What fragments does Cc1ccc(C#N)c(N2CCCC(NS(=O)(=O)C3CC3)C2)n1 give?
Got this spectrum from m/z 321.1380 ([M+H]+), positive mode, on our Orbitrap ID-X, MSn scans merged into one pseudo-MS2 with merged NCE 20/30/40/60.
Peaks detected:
200.1182; 100 C12H14N3+ / 321.1382; 31 C15H21N4O2S+ / 172.0869; 24 C10H10N3+ / 146.0711; 17 C8H8N3+ / 183.0917; 9 C12H11N2+ / 135.0552; 7 / 90.0338; 7 C6H4N+ / 117.0446; 6 C7H5N2+ / 158.0711; 6 C9H8N3+ / 119.0603; 5 C7H7N2+ / 63.0229; 5 C5H3+ / 92.0494; 4 C6H6N+ / 55.0542; 3 C4H7+ / 168.0682; 3 C11H8N2+ / 184.0869; 2 C11H10N3+ / 65.0385; 2 C5H5+
